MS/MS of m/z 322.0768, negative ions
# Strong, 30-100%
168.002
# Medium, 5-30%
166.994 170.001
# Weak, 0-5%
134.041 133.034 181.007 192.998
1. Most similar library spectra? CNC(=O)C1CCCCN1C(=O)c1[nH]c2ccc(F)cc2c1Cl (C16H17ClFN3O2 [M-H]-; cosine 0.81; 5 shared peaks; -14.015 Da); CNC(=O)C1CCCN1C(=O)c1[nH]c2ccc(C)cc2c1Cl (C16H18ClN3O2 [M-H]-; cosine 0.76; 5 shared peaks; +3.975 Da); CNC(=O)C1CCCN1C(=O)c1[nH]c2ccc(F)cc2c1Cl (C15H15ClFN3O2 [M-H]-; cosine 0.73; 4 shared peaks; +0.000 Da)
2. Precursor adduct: [M-H]-
3. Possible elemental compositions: C15H15ClFN3O2 (+1.2 ppm), C14H15FN3O3P (+1.8 ppm), C7H13F4N5O5 (-3.7 ppm), C15H18ClN3OS (-5.7 ppm), C8H9F4N9O (-7.9 ppm); 63 CHNOPSFCl formulas within 10 ppm
4. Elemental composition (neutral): C15H15ClFN3O2
5. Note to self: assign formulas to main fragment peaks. 168.002 C8H4ClFN-, 166.994 C8H3ClFN-, 134.041 C8H5FN-
6. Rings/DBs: 9
7. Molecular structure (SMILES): NC(=O)C1CCN(C(=O)c2[nH]c3ccc(F)cc3c2Cl)CC1
8. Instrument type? Bruker timsTOF Pro 2
9. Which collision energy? 60 eV
10. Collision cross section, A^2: 170.4
